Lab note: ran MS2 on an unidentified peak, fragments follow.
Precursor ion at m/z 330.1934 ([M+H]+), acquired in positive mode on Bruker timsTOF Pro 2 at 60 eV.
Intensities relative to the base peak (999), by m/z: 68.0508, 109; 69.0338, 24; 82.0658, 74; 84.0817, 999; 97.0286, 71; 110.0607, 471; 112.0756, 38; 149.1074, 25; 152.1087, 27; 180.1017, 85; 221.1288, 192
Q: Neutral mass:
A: 329.1852
Q: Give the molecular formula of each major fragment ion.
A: 221.1288 C12H17N2O2+; 110.0607 C6H8NO+; 84.0817 C5H10N+
Q: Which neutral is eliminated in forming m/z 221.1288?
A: C5H7N3
Q: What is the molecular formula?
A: C17H23N5O2
Q: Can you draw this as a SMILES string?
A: Cc1noc(C)c1CC(=O)N1CCCC1Cn1cc(C2CC2)nn1
